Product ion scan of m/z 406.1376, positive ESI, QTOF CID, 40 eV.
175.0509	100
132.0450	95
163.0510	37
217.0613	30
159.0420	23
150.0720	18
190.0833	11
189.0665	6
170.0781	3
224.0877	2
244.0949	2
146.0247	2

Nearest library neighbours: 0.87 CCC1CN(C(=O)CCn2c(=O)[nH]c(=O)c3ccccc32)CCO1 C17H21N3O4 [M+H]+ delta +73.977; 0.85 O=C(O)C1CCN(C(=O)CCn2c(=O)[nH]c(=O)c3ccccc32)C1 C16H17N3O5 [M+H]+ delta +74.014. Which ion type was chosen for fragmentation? [M+H]+. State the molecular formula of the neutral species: C20H18F3N3O3. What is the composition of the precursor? C20H19F3N3O3+. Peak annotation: 217.0613 C11H9N2O3+; 190.0833 C9H11F3N+; 170.0781 C9H10F2N+; 159.0420 C8H6F3+. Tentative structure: CN(Cc1ccccc1C(F)(F)F)C(=O)CCn1c(=O)[nH]c(=O)c2ccccc21.
